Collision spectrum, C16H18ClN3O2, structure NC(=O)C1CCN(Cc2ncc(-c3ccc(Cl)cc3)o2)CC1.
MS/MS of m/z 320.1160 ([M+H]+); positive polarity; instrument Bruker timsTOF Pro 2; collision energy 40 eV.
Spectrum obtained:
96.081/0.109 (C6H10N+)
98.061/0.147 (C5H8NO+)
112.076/0.112 (C6H10NO+)
124.076/0.024 (C7H10NO+)
137.016/0.453
141.103/1.000 (C7H13N2O+)
192.022/0.150 (C10H7ClNO+)
Collision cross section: 180.2
